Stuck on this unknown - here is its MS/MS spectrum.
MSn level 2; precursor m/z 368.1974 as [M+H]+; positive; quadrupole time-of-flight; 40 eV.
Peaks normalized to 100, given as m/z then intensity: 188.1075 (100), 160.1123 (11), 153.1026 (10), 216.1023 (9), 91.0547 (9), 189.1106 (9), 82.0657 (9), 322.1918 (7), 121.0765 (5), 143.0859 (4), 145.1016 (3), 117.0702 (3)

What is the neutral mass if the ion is [M+H]+? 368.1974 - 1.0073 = 367.1901 Da.
48 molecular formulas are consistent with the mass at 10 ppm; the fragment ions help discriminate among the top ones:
C21H25N3O3 +1.4 ppm, 95%
C18H26FN3O4 -1.7 ppm, 91%
C15H26N7O2P +4.3 ppm, 95%
C14H22FN9O2 +5.6 ppm, 91%
C18H29N3O3S -7.7 ppm, 91%
Result: C21H25N3O3 (+1.4 ppm, RDBE 11). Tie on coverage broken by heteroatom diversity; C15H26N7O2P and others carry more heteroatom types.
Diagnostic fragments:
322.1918 C20H24N3O+, loss of CH2O2
216.1023 C13H14NO2+, loss of C8H12N2O
188.1075 C12H14NO+, loss of C9H12N2O2
160.1123 C11H14N+, loss of C10H12N2O3
153.1026 C8H13N2O+, loss of C13H13NO2
143.0859 C11H11+, loss of C10H15N3O3
121.0765 C7H9N2+, loss of C14H17NO3
91.0547 C7H7+, loss of C14H19N3O3; benzyl/tropylium
82.0657 C5H8N+, loss of C16H18N2O3
Substructures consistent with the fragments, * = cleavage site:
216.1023 *C(=O)C(c1ccccc1)N1CCCCC1=O
188.1075 *C(c1ccccc1)N1CCCCC1=O
153.1026 *Nc1cc(CCOC)ccn1
121.0765 *CCc1ccnc(N*)c1
Identification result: N-[4-(2-methoxyethyl)pyridin-2-yl]-2-(2-oxopiperidin-1-yl)-2-phenylacetamide (C21H25N3O3) with SMILES COCCc1ccnc(NC(=O)C(c2ccccc2)N2CCCCC2=O)c1.
